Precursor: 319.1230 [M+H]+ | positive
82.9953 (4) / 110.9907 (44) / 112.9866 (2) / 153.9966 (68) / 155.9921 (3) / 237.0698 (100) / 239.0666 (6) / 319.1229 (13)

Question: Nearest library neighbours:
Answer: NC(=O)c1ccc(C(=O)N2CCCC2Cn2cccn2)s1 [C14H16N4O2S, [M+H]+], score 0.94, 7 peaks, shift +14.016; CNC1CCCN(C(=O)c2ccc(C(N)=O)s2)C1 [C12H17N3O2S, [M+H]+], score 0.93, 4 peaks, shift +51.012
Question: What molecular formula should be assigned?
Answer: C15H18N4O2S
Question: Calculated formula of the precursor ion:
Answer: C15H19N4O2S+
Question: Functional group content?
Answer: amide; pyrrolidine; thiophene; pyrazole
Question: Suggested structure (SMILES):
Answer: Cc1cnn(CC2CCCN2C(=O)c2ccc(C(N)=O)s2)c1
Question: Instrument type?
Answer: Bruker timsTOF Pro 2
Question: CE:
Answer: stepped 20/40/60 eV
Question: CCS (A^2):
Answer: 176.4
